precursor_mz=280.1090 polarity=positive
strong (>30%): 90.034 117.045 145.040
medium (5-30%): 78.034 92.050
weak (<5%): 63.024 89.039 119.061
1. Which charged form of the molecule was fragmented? [M+H]+
2. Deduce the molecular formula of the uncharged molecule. C16H13N3O2
3. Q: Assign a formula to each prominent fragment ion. 145.040 C8H5N2O+; 119.061 C7H7N2+; 117.045 C7H5N2+; 92.050 C6H6N+; 90.034 C6H4N+; 78.034 C5H4N+
4. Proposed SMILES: O=C(Nc1cccc2c1CCO2)c1cnn2ccccc12
5. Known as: N-(2,3-dihydro-1-benzofuran-4-yl)pyrazolo[1,5-a]pyridine-3-carboxamide
6. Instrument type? Bruker timsTOF Pro 2
7. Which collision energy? 60 eV
8. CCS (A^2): 164.7
